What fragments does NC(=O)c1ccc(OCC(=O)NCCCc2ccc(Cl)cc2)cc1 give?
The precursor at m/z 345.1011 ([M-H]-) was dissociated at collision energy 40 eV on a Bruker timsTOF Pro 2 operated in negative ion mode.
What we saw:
136.041 100
135.056 32
93.034 29
287.091 11
287.104 10
118.029 6
Collision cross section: 184.6
